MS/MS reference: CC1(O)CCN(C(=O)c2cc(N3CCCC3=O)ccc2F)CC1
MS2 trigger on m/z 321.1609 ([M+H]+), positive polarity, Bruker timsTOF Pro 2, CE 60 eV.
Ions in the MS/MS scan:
```text
83.029 = 0.141
103.054 = 0.123
109.045 = 0.203
122.040 = 0.301
123.048 = 0.158
130.065 = 0.226
133.045 = 0.106
135.048 = 0.199
136.055 = 0.105
150.036 = 0.858
178.067 = 1.000
206.062 = 0.608
```
CCS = 174.9
